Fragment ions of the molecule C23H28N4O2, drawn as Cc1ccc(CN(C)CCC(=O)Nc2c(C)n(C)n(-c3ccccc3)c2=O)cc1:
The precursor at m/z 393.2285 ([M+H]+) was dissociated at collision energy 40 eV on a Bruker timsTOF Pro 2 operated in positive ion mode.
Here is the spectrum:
+, up to 5%: 204.1134 [C11H14N3O+] 258.1235 [C14H16N3O2+] | ++, 5 to 30%: 148.1126 [C10H14N+] 240.1137 [C14H14N3O+] | +++, over 30%: 105.0701 [C8H9+]
CCS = 194.7
